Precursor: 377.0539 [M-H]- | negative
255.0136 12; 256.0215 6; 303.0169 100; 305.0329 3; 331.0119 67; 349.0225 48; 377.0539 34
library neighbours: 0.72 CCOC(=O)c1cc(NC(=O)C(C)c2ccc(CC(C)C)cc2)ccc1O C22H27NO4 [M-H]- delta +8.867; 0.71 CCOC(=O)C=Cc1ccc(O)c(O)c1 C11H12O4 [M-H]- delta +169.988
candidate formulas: C14H17F2N2O4PS (-0.8 ppm), C10H17ClF6N2O2S (+2.2 ppm), C16H15FN4O2S2 (-2.3 ppm), C17H18Cl2F2O3 (+2.8 ppm); 91 CHNOPSFCl formulas within 5 ppm
formula: C16H15FN4O2S2
fragments: 349.0225 C14H10FN4O2S2-, 331.0119 C14H8FN4OS2-, 303.0169 C13H8FN4S2-, 256.0215 C9H10N3O2S2-, 255.0136 C12H4FN4S-
smiles: CCOC(=O)c1sc2nc(SC)nc(Nc3ccc(F)cc3)c2c1N
instrument: Orbitrap ID-X
collision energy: NCE 30%
